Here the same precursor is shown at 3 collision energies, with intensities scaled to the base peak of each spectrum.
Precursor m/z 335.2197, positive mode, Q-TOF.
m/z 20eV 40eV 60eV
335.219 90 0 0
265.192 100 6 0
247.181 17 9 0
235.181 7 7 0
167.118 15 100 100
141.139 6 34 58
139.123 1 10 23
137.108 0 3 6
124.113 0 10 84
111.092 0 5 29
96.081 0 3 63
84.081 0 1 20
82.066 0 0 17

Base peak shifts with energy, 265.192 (C15H25N2O2+) first, then 167.118 (C9H15N2O+) at the top of the ramp.
Question: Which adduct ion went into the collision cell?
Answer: [M+H]+
Question: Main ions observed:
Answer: 265.192 C15H25N2O2+; 247.181 C15H23N2O+; 167.118 C9H15N2O+; 141.139 C8H17N2+; 139.123 C8H15N2+; 124.113 C8H14N+; 111.092 C6H11N2+; 96.081 C6H10N+
Question: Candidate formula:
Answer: C16H26N6O2
Question: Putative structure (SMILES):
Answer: CC1CN2CCCC2CN1C(=O)CC1(n2cnnn2)CCOCC1
Question: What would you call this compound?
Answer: 1-{3-methyl-octahydropyrrolo[1,2-a]pyrazin-2-yl}-2-[4-(1H-1,2,3,4-tetrazol-1-yl)oxan-4-yl]ethan-1-one
